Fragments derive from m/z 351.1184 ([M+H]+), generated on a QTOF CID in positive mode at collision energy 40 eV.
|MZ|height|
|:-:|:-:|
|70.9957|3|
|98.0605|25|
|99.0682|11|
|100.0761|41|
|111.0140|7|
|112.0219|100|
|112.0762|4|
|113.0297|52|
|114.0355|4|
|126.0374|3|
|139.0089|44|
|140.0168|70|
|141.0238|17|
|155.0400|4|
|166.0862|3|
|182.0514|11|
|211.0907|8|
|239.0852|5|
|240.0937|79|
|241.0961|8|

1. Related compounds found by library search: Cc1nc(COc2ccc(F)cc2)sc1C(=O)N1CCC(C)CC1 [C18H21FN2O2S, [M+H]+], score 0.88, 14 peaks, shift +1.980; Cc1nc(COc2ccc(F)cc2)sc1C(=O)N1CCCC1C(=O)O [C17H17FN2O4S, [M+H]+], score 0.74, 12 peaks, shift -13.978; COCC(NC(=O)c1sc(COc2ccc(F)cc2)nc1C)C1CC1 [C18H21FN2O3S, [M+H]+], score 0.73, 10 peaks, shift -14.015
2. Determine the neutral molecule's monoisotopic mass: 350.1100
3. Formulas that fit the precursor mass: C11H19ClN6O5 (+1.7 ppm), C17H19FN2O3S (+3.1 ppm), C14H21ClF2N4S (-9.2 ppm); 104 CHNOPSFCl formulas within 10 ppm
4. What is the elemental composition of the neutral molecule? C17H19FN2O3S
5. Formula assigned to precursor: C17H20FN2O3S+
6. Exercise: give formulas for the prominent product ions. 140.0168 C6H6NOS+, 139.0089 C6H5NOS+, 113.0297 C5H7NS+, 112.0219 C5H6NS+, 100.0761 C5H10NO+
7. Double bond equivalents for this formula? 9
8. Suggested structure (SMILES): Cc1nc(COc2ccc(F)cc2)sc1C(=O)N1CCOC(C)C1
9. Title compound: 4-{2-[(4-fluorophenoxy)methyl]-4-methyl-1,3-thiazole-5-carbonyl}-2-methylmorpholine
